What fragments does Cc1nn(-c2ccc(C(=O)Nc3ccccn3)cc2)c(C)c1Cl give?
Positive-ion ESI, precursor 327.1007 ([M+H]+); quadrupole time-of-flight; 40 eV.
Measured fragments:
| No. | Product m/z | rel. int. |
| --- | --- | --- |
| 1 | 78.034 | 57 |
| 2 | 128.050 | 37 |
| 3 | 164.026 | 173 |
| 4 | 169.074 | 69 |
| 5 | 170.083 | 83 |
| 6 | 205.053 | 236 |
| 7 | 233.048 | 1000 |
CCS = 184.3
